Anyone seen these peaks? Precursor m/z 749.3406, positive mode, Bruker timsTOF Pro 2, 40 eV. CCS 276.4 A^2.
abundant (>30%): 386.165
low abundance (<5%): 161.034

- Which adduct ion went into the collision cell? [2M+Na]+
- Elemental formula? C19H23F2N3O2
